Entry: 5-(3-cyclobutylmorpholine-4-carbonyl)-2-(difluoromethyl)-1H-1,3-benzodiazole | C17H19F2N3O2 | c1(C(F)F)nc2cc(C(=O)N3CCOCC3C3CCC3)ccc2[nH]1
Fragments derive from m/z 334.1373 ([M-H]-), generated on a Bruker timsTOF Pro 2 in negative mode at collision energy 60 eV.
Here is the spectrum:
short, <5% | 126.0221 248.0658
medium, 5-30% | 171.0209 286.1004 306.1060
tall, >30% | 127.0304 146.0287 166.0347
